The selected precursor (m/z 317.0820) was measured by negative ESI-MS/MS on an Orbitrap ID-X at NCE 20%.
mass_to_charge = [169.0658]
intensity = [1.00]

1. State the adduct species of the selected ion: [M-H]-
2. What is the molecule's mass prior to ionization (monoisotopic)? 318.0892
3. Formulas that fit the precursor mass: C20H14O4 (+0.2 ppm), C9H19FN2O7S (-1.3 ppm), C7H17Cl2FN8O (+2.0 ppm), C17H15FO5 (-3.4 ppm), C8H17F2N4O5P (-3.7 ppm); 38 CHNOPSFCl formulas within 5 ppm
4. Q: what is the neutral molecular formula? C20H14O4
5. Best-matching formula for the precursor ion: C20H13O4-
6. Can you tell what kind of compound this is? Benzenoids > Benzene and substituted derivatives > Benzophenones
7. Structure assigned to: Fendizoic acid
8. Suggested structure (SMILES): O=C(O)c1ccccc1C(=O)c1ccc(O)c(-c2ccccc2)c1
